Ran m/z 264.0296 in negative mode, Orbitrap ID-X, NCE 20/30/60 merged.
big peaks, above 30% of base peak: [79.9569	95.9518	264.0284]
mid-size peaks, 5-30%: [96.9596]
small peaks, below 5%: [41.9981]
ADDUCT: [M-H]-
FORMULA: C7H11N3O6S
RDBE: 4
SMILES: NC(=O)C1CCC2CN1C(=O)N2OS(=O)(=O)O
NAME: Avibactam
